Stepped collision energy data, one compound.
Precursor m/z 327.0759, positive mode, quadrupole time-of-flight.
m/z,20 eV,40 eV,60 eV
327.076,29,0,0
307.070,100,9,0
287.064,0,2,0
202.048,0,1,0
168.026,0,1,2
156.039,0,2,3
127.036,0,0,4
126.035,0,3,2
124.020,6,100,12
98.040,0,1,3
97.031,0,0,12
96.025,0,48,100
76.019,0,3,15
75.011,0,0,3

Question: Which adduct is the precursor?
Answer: [M+H]+
Question: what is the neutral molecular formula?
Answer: C15H10F4N2O2
Question: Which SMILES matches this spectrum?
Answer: c1cc2c(cc1C(F)(F)F)N(C(=O)c1cncc(F)c1)CCO2
